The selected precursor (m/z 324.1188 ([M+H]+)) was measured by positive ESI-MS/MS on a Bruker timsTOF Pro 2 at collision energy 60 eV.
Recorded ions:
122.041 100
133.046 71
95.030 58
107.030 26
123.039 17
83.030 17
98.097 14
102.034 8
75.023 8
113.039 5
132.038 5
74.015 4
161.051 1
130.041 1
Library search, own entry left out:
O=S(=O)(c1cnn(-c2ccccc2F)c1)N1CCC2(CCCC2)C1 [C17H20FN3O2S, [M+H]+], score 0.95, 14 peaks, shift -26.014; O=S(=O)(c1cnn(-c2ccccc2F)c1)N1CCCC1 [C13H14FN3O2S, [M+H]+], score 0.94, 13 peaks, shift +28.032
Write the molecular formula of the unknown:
C15H18FN3O2S
Which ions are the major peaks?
98.097 C6H12N+; 95.030 C6H4F+; 75.023 C6H3+
SMILES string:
n1(-c2ccccc2F)cc(S(=O)(=O)N2CCC(CC)C2)cn1
